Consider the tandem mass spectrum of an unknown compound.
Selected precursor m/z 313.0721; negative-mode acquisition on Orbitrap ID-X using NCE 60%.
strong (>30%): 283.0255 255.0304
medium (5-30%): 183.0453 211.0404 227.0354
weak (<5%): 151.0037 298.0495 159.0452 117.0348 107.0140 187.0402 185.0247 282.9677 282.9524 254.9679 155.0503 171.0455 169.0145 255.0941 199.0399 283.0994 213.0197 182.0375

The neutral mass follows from [M-H]- as 313.0721 + 1.0073 = 314.0794 Da.
Entry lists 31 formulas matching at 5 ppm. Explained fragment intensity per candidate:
C9H16ClFN4O5 +0.2 ppm, 93%
C8H16FN4O6P +0.7 ppm, 97%
C17H14O6 +1.1 ppm, 99%
C10H14N6O4S -1.1 ppm, 92%
C15H16F2O3S +1.8 ppm, 95%
Coverage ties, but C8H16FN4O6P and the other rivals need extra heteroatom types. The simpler C17H14O6 is right (+1.1 ppm; RDBE 11).
Fragment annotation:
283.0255 C15H7O6-, loss of C2H6
255.0304 C14H7O5-, loss of C3H6O
Biosynthetic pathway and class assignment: Shikimates and Phenylpropanoids / Flavonoids / Flavonols
Which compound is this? Kumatakenin, C17H14O6, SMILES COc1cc(O)c2c(=O)c(OC)c(-c3ccc(O)cc3)oc2c1.
